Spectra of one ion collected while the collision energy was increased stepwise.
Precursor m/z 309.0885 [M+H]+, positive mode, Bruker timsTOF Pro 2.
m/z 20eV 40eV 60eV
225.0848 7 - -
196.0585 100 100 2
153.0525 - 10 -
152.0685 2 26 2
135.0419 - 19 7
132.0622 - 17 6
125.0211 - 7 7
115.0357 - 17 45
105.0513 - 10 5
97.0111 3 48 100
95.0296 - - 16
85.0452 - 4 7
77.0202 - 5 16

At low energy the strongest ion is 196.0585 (C7H9F3NO2+), but at high energy 97.0111 (C5H5S+) outgrows it.
{"fragments": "196.0585 C7H9F3NO2+, 153.0525 C6H8F3O+, 152.0685 C6H9F3N+, 135.0419 C6H6F3+, 132.0622 C6H8F2N+, 115.0357 C6H5F2+, 97.0111 C5H5S+, 77.0202 C3H3F2+", "formula": "C12H15F3N2O2S", "smiles": "O=C(NCc1cccs1)N1CCC(O)(C(F)(F)F)CC1"}
